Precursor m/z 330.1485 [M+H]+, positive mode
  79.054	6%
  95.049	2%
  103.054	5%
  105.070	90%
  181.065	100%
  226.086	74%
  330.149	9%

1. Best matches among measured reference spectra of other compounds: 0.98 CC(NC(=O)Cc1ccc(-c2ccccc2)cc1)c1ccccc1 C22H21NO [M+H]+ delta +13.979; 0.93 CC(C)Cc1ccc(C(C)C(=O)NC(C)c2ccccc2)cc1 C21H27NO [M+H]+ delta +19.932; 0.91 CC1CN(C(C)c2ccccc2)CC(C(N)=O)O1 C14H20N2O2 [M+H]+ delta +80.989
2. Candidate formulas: C22H19NO2 (-1.1 ppm), C13H21FN5O2P (-1.4 ppm), C15H16FN7O (+3.6 ppm), C11H21F2N3O6 (+4.2 ppm), C13H28ClNO4S (-4.7 ppm); 24 CHNOPSFCl formulas within 5 ppm
3. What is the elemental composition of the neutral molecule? C22H19NO2
4. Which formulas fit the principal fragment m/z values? 226.086 C14H12NO2+; 181.065 C13H9O+; 105.070 C8H9+; 103.054 C8H7+; 79.054 C6H7+
5. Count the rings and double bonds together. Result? 14
6. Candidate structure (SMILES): c1ccc(C(C)NC(=O)C2c3ccccc3Oc3ccccc32)cc1
7. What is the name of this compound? N-(1-phenylethyl)-9H-xanthene-9-carboxamide
8. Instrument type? Orbitrap ID-X
9. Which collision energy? stepped or merged NCE 20/30/60
